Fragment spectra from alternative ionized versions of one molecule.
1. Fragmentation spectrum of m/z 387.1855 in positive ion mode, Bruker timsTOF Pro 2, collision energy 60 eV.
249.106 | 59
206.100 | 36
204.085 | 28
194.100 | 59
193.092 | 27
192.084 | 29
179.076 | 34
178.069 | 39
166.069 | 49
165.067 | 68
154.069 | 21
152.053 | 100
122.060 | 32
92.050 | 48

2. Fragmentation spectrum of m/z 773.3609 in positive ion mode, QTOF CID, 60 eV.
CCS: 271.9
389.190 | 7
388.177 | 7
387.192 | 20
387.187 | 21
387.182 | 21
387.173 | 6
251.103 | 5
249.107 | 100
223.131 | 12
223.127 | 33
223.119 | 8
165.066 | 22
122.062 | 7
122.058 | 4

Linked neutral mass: 386.1782 from 387.1855 as [M+H]+, 386.1768 from 773.3609 as [2M+H]+
- Provide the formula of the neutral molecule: C20H26N4O2S
- What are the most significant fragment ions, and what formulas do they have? from the [M+H]+ precursor, 249.106 C13H17N2OS+; 194.100 C11H16NS+; 166.069 C9H12NS+; 165.067 C8H9N2O2+; 152.053 C8H10NS+
- Which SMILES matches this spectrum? COc1ccncc1CNC(=O)N1CCCC(c2nc3c(s2)CCCC3)C1
- What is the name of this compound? N-[(4-methoxypyridin-3-yl)methyl]-3-(4,5,6,7-tetrahydro-1,3-benzothiazol-2-yl)piperidine-1-carboxamide
